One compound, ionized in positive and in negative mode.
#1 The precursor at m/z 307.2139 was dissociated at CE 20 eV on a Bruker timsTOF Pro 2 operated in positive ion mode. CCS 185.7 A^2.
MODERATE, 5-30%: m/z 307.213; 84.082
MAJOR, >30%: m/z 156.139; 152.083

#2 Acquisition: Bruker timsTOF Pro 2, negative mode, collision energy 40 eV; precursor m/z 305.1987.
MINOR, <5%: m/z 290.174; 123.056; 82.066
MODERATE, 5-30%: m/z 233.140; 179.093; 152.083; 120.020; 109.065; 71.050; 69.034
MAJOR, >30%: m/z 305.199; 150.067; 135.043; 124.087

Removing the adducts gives 306.2066 from 307.2139 as [M+H]+; 306.2060 from 305.1987 as [M-H]-.
FORMULA: C16H26N4O2
FRAGMENTS: from the [M+H]+ precursor, 156.139 C9H18NO+; 152.083 C7H10N3O+; 84.082 C5H10N+
SMILES: C(=O)(Nc1cc(CC)nn1C)N1CCC(OCC2CC2)CC1
